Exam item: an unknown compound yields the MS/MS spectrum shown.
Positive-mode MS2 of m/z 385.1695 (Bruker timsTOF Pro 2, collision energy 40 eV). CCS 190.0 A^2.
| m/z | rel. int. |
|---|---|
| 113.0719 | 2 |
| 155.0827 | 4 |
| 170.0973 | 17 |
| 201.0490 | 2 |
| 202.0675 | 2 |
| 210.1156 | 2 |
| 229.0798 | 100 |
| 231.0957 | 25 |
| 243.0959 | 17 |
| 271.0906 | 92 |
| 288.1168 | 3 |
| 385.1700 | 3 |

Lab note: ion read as [M+H]+, so M = 385.1695 - 1.0073 = 384.1622 Da.
98 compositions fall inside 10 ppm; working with C20H24N4O2S (+0.6 ppm; RDBE 11).
MS2 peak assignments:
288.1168 C15H18N3OS+, loss of C5H7NO
271.0906 C15H15N2OS+, loss of C5H10N2O
243.0959 C14H15N2S+, loss of C6H10N2O2
231.0957 C13H15N2S+, loss of C7H10N2O2
229.0798 C13H13N2S+, loss of C7H12N2O2
155.0827 C7H11N2O2+, loss of C13H14N2S
Verdict: N-(2-oxopiperidin-3-yl)-2-[(1-phenyl-4,5,6,7-tetrahydro-1H-1,3-benzodiazol-2-yl)sulfanyl]acetamide, formula C20H24N4O2S, SMILES O=C(CSc1nc2c(n1-c1ccccc1)CCCC2)NC1CCCNC1=O.
